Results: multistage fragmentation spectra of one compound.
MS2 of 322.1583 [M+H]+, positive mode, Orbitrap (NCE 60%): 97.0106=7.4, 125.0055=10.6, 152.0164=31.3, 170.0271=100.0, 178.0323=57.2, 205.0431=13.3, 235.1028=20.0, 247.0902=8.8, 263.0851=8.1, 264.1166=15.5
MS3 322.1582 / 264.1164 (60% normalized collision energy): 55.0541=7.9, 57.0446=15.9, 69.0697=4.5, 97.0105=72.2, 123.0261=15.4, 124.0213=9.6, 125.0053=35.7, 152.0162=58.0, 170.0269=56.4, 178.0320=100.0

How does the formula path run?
C16H24N3O2S+, minus C3H6O gives C13H18N3OS+
Neutral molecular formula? C16H23N3O2S. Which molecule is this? 3-amino-6,6-dimethyl-2-pentyl-3,5,6,8-tetrahydro-4H-pyrano[4',3':4,5]thieno[2,3-d]pyrimidin-4-one. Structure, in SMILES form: CCCCCc1nc2sc3c(c2c(=O)n1N)CC(C)(C)OC3.
